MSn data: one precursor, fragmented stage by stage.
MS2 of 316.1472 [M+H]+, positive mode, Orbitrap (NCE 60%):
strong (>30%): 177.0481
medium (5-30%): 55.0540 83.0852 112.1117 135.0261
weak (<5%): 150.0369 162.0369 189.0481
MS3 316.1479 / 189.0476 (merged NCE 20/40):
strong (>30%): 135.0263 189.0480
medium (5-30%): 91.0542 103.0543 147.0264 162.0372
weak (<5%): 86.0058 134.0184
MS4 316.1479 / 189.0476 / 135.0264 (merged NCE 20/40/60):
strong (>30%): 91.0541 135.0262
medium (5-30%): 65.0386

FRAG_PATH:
C17H22N3OS+, minus C7H13NO gives C10H9N2S+, minus C2H2N2 gives C8H7S+
{"formula": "C17H21N3OS", "smiles": "O=C(CNC1CCCCC1)Nc1nc(-c2ccccc2)cs1"}
